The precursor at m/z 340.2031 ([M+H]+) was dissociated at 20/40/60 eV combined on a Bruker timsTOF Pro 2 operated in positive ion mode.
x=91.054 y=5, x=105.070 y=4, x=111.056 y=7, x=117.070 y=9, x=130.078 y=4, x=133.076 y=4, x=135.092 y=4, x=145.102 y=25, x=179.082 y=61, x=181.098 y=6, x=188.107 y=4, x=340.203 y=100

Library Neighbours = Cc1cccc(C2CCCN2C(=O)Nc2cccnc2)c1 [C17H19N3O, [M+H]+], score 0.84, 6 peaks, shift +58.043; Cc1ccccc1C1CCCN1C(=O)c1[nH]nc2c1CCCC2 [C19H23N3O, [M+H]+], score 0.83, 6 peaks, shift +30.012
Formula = C20H25N3O2
Diagnostic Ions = 91.054 = benzyl/tropylium
Smiles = Cn1ccnc1C1OCCC1C(=O)N1Cc2ccccc2C(C)(C)C1
